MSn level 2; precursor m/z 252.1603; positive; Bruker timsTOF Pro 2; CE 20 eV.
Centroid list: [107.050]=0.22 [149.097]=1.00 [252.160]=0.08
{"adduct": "[M+H]+", "formula": "C14H21NO3", "fragments": "149.097 C10H13O+, 107.050 C7H7O+", "smiles": "CC(C)Oc1cccc(CN(C)C(C)C(=O)O)c1"}
